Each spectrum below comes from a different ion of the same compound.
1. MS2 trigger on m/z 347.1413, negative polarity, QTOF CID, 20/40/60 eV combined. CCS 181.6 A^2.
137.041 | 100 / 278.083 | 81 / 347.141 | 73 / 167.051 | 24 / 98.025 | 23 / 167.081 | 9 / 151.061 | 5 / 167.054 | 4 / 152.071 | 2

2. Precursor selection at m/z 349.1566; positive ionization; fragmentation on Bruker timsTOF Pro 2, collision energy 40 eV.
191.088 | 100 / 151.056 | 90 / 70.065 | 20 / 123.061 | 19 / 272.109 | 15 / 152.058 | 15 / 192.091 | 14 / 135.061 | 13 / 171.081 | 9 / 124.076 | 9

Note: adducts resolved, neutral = 348.1486 from 347.1413 as [M-H]-, 348.1493 from 349.1566 as [M+H]+.
formula: C18H21FN2O4
fragments: from the [M-H]- precursor, 278.083 C14H13FNO4-; 167.081 C8H11N2O2-; 137.041 C8H6FO-; 98.025 C4H4NO2-
smiles: O=C(NCCc1cc(F)cc2c1OCOC2)C1CC(=O)N(C2CC2)C1
